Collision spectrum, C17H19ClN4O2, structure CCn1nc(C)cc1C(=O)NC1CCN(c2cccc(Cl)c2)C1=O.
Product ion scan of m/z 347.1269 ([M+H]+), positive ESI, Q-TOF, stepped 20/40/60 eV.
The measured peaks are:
30-100%: 109.0399, 137.0715, 347.1271 | 5-30%: 140.0267, 180.1136, 194.0371 | 0-5%: 329.1156
